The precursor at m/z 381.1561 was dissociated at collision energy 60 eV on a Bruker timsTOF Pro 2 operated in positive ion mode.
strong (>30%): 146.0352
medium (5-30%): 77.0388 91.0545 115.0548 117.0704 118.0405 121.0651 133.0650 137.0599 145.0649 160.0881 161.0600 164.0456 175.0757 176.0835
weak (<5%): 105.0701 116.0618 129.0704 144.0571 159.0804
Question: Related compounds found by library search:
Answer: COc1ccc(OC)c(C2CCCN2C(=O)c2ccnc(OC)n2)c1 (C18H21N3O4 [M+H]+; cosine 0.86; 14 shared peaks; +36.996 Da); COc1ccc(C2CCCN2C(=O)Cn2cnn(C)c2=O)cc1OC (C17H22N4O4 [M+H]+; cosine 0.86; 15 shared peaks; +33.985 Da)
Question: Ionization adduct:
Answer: [M+H]+
Question: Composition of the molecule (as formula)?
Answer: C20H20N4O4
Question: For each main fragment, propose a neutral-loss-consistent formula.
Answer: 161.0600 C10H9O2+, 146.0352 C7H4N3O+, 145.0649 C10H9O+, 121.0651 C8H9O+, 91.0545 C7H7+
Question: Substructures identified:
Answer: amide; methoxy; benzene ring; pyridine; pyrrolidine; pyrimidine
Question: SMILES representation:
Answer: C1CC(c2cc(OC)ccc2OC)N(C(=O)c2cc3c(=O)[nH]cnc3cn2)C1
Question: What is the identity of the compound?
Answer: 6-[2-(2,5-dimethoxyphenyl)pyrrolidine-1-carbonyl]-3H,4H-pyrido[3,4-d]pyrimidin-4-one
